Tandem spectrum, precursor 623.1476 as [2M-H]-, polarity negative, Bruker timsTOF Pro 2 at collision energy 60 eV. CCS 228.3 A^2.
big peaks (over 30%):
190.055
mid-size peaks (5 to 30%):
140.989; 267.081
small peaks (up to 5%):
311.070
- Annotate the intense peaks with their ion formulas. 267.081 C12H15N2O3S-, 190.055 C7H12NO3S-
- Any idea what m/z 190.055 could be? C7H12NO3S-
- Molecular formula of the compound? C13H16N2O5S
- Unsaturation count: 7
- What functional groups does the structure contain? carboxylic acid; sulfonamide; pyridine; pyrrolidine
- Structure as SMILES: CC12COCC1CN(S(=O)(=O)c1ccc(C(=O)O)nc1)C2
